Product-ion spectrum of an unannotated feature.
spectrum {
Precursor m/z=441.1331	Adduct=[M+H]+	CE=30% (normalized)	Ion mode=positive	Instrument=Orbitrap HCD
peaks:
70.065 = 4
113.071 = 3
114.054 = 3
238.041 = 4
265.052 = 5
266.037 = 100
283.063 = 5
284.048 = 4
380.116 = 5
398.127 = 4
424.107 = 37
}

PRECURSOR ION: C22H22ClN4O4+
FRAGMENTS: 424.107 C22H19ClN3O4+, 380.116 C21H19ClN3O2+, 266.037 C16H9ClNO+
NEUTRAL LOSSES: H3N (ammonia) to 424.107
FORMULA: C22H21ClN4O4
SMILES: NC(=O)NCCCC(NC(=O)c1cc(-c2ccc(Cl)cc2)nc2ccccc12)C(=O)O
NAME: EiM08-22269
